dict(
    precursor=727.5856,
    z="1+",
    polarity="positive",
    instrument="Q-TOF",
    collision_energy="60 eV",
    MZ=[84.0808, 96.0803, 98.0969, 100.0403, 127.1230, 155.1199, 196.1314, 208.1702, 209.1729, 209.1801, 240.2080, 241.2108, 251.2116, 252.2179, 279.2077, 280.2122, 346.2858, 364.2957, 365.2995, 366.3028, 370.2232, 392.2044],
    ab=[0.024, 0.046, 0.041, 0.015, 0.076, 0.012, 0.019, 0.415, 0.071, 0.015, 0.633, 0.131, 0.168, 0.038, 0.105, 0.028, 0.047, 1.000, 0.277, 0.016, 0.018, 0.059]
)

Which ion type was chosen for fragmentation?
[2M+H]+
Neutral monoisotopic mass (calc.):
363.2886
Formula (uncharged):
C21H37N3O2
What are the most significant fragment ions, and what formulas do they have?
364.2957 C21H38N3O2+, 240.2080 C13H26N3O+, 208.1702 C13H22NO+
Write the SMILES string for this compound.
N1(C(=O)CC2CCCCC2)CC(C)C(CNCC(=O)NCC2CCC2)C1
